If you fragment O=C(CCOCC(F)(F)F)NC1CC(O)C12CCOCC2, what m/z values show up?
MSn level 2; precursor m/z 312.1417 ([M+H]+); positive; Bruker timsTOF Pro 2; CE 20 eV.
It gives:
105.0709 18
123.0814 54
140.1078 76
155.0323 10
172.0589 37
264.1210 15
294.1316 53
312.1422 100
CCS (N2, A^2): 160.9
